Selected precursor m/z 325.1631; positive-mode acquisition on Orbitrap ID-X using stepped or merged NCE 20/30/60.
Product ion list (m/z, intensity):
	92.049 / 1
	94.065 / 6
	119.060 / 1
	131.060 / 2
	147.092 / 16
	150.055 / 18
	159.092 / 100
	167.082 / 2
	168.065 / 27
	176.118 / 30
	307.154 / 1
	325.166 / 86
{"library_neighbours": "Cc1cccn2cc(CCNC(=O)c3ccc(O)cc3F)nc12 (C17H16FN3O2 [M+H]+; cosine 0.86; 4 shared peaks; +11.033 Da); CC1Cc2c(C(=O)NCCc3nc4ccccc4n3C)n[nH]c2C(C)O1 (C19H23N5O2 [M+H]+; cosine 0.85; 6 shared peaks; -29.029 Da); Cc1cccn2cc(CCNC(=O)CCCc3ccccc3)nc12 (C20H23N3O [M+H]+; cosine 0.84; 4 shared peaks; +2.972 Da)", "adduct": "[M+Na]+", "formula": "C16H22N4O2", "precursor_ion": "C16H22N4NaO2+", "fragments": "176.118 C10H14N3+; 159.092 C10H11N2+; 147.092 C9H11N2+; 94.065 C6H8N+"}
